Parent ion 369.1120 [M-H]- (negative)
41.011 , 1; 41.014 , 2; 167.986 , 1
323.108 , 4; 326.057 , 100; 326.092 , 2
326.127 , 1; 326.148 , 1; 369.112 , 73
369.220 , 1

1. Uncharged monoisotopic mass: 370.1197
2. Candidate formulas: C15H24ClFO7 (-0.5 ppm), C19H19ClN4O2 (-1.0 ppm), C12H18F4N6OS (-1.7 ppm), C12H24ClF4N2O2P (-2.0 ppm); 57 CHNOPSFCl formulas within 5 ppm
3. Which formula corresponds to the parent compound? C19H19ClN4O2
4. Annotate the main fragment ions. 326.057 C16H11ClN4O2-; 323.108 C18H16ClN4-
5. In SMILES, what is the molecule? CCCOc1ccc(NC(=O)c2cncc(-c3cnn(C)c3)c2)cc1Cl
6. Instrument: Orbitrap ID-X
7. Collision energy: NCE 20
